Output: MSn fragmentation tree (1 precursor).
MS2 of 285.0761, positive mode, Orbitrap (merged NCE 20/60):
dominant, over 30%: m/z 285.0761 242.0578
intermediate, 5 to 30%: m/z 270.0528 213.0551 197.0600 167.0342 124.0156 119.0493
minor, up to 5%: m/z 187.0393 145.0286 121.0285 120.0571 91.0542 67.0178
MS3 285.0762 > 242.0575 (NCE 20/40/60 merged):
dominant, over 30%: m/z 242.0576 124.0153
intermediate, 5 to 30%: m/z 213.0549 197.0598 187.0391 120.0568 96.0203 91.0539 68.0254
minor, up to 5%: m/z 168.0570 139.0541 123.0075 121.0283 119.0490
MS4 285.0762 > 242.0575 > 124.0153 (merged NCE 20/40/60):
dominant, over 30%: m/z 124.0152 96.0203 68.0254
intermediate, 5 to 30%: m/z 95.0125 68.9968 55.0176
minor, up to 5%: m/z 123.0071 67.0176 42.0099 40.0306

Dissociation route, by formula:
C16H13O5+ -(C2H3O)-> C14H10O4+
PRECURSOR_TYPE: [M+H]+. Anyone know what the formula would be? C16H12O5. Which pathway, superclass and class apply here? Shikimates and Phenylpropanoids; Flavonoids. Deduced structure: COc1cc(O)c2c(=O)cc(-c3ccc(O)cc3)oc2c1. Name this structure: Genkwanin.
